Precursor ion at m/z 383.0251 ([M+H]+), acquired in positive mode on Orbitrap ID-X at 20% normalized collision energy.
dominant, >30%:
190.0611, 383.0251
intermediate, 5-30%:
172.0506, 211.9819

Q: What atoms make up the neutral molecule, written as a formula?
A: C16H11BrN6O
Q: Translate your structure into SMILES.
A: c1(Br)ccc2c(NC(=O)c3cc(-c4cccnc4)n[nH]3)n[nH]c2c1
